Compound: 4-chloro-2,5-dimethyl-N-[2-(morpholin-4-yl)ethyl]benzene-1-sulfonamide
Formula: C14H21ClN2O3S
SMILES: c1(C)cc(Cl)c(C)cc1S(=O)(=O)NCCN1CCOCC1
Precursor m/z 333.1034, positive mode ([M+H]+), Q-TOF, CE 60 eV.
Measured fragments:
103.054 999
100.076 963
139.031 580
77.039 536
114.092 327
70.065 294
84.081 98
102.046 55
72.081 50
86.097 34
68.050 27
Ion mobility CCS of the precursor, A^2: 174.9
